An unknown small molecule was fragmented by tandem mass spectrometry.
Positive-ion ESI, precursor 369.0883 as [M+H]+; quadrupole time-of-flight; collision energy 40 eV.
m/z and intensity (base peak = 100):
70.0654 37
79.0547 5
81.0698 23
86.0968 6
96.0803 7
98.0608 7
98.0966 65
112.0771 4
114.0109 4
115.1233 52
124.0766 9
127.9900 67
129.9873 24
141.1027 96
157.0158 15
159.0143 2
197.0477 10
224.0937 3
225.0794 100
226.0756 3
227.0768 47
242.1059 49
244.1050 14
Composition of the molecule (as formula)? C16H18Cl2N4O2
In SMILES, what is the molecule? O=C(NCCC1CCCN1C(=O)c1cc(Cl)c[nH]1)c1cc(Cl)c[nH]1
